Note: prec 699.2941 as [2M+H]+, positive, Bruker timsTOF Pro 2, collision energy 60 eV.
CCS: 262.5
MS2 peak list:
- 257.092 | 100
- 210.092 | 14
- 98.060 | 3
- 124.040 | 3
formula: C20H19N3O3
name: 2,4-dimethyl-N-{[3-(phenylcarbamoyl)phenyl]methyl}-1,3-oxazole-5-carboxamide
smiles: Cc1nc(C)c(C(=O)NCc2cccc(C(=O)Nc3ccccc3)c2)o1
